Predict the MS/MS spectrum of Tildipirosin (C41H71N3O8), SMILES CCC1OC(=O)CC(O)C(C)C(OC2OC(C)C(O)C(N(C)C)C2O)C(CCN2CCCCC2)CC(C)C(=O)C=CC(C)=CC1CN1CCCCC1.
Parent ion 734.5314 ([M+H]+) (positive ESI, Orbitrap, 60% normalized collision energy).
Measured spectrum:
98.0962, 100 C6H12N+
88.0755, 15 C4H10NO+
70.0649, 8 C4H8N+
58.0650, 4 C3H8N+
73.0520, 4 C3H7NO+
116.0705, 3 C5H10NO2+
55.0541, 3 C4H7+
96.0806, 2 C6H10N+
